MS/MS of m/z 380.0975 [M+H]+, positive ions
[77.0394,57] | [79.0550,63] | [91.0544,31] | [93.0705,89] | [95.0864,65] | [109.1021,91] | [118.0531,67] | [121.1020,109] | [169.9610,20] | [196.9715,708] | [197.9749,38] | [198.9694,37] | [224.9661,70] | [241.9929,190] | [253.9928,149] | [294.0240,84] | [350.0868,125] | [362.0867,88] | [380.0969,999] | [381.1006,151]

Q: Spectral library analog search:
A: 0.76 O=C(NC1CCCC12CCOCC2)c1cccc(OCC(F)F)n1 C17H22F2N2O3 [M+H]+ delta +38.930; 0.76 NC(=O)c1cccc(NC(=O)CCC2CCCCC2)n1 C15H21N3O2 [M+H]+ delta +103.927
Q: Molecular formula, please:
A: C17H22BrN3O2
Q: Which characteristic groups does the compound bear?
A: amide; pyrrolidine; pyrimidine; aryl bromide
Q: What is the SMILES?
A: O=C(c1nc(C2CC2)ncc1Br)N1CCCC1C1CCOCC1
Q: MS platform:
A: Bruker timsTOF Pro 2
Q: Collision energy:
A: stepped 20/40/60 eV
Q: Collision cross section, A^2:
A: 176.2
